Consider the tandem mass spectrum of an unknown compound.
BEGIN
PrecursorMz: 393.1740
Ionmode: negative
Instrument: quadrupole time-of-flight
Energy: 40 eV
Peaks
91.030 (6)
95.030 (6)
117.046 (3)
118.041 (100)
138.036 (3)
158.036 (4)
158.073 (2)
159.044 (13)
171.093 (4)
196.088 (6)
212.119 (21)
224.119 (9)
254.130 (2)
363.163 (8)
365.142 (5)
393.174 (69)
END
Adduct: [M-H]-
Formula: C22H23FN4O2
Smiles: N#Cc1ccc(NC2CCOC2C2CCN(C(=O)c3ccccc3F)CC2)nc1
